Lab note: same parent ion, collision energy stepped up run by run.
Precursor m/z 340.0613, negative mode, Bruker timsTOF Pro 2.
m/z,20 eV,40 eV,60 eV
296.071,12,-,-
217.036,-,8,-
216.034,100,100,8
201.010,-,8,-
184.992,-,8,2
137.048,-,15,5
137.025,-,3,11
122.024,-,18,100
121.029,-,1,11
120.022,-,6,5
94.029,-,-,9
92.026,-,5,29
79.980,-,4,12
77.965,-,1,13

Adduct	[M-H]-
Fragments	296.071 C12H14N3O4S-, 216.034 C8H10NO4S-, 121.029 C7H5O2-, 92.026 C4H2N3-, 79.980 H2NO2S-, 77.965 NO2S-
Formula	C13H15N3O6S
Smiles	COc1ccc(OC)c(S(=O)(=O)Nc2cc(C(=O)O)n(C)n2)c1
